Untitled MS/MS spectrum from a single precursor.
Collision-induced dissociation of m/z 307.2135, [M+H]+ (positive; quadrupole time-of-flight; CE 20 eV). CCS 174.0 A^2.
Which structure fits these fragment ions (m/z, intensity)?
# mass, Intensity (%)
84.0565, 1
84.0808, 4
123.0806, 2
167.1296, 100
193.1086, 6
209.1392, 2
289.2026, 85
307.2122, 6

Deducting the [M+H]+ adduct from the precursor gives 307.2135 - 1.0073 = 306.2062 Da.
My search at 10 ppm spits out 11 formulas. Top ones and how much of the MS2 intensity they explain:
C9H26N10S -0.1 ppm, 54%
C16H26N4O2 +2.1 ppm, 100%
C14H31N2O3P -3.3 ppm, 99%
C9H23FN10O +7.2 ppm, 97%
C11H24F2N8 -9.7 ppm, 54%
Record: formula C16H26N4O2; mass accuracy +2.1 ppm; RDBE 6; chosen by fragment support.
Going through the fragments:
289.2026 C16H25N4O+, loss of water (H2O)
193.1086 C9H13N4O+, loss of C7H14O
167.1296 C8H15N4+, loss of C8H12O2
84.0808 C5H10N+, loss of C11H17N3O2; tetrahydropyridinium (piperidine type)
Possible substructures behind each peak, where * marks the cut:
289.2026 *C1(CC(=O)N2CCCCC2c2n[nH]c(C)n2)CCCCC1
193.1086 *C(=O)N1CCCCC1c1n[nH]c(C)n1
167.1296 *N1CCCCC1c1n[nH]c(C)n1
84.0808 *C1CCCCN1*
The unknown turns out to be 2-(1-hydroxycyclohexyl)-1-[2-(5-methyl-1H-1,2,4-triazol-3-yl)piperidin-1-yl]ethan-1-one; its formula is C16H26N4O2 and its SMILES is Cc1nc(C2CCCCN2C(=O)CC2(O)CCCCC2)n[nH]1.
